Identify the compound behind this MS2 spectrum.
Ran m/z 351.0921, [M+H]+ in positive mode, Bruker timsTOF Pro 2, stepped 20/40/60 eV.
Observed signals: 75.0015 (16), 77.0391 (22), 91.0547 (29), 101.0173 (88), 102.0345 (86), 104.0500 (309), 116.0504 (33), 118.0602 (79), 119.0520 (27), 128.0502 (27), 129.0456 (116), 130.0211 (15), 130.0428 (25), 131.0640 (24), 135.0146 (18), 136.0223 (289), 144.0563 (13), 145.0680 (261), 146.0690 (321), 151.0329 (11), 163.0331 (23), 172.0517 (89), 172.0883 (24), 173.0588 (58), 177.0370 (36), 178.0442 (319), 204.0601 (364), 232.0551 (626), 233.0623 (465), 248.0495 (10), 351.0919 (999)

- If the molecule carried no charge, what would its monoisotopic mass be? 350.0837
- Report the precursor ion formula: C18H15N4O2S+
- Assigned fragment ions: 232.0551 C11H10N3OS+; 204.0601 C10H10N3S+; 178.0442 C8H8N3S+; 129.0456 C8H5N2+; 116.0504 C8H6N+; 104.0500 C7H6N+; 102.0345 C7H4N+
- Note: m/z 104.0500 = C7H6N+
- The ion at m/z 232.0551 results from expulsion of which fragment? C7H5NO
- Diagnostic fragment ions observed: 77.0391 = phenyl
- Which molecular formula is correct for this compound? C18H14N4O2S
- How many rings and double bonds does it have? 14
- Detected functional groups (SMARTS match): amide; nitrile; benzene ring
- Elucidated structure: CC(Oc1ccc(C#N)cc1)C(=O)Nc1nc(-c2ccccc2)ns1
- Structure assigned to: 2-(4-cyanophenoxy)-N-(3-phenyl-1,2,4-thiadiazol-5-yl)propanamide
